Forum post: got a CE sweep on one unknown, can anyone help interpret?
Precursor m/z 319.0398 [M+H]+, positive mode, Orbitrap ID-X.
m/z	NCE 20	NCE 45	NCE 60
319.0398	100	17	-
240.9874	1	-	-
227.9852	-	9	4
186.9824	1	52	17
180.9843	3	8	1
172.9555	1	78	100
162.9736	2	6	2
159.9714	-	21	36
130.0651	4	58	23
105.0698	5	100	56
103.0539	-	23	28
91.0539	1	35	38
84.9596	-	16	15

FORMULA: C16H12Cl2N2O
SMILES: Clc1ccc(-c2nnc(CCc3ccccc3)o2)c(Cl)c1
